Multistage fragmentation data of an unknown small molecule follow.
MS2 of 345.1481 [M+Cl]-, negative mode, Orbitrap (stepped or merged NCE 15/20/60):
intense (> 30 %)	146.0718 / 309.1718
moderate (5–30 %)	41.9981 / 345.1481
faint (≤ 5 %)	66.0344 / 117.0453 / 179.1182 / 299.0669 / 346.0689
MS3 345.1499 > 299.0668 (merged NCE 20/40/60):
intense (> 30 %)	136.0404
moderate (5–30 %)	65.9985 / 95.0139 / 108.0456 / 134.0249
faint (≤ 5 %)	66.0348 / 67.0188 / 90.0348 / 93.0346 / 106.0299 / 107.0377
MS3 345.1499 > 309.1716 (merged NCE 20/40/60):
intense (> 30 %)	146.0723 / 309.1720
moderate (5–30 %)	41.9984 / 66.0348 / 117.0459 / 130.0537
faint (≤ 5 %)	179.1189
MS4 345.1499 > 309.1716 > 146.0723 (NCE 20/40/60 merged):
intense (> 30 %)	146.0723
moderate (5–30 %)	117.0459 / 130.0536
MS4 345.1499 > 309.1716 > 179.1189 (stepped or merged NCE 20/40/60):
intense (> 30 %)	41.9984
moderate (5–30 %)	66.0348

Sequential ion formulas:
C18H22ClN4O- -(ClH)-> C18H21N4O- -(C10H13NO)-> C8H8N3-
C18H22ClN4O- -(ClH)-> C18H21N4O- -(C8H6N2)-> C10H15N2O-
Neutral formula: C18H22N4O. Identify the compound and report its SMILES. CC(C)CC(C(=O)NCc1nc2ccccc2[nH]1)n1cccc1. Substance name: N-(1H-benzimidazol-2-ylmethyl)-4-methyl-2-(1H-pyrrol-1-yl)pentanamide.
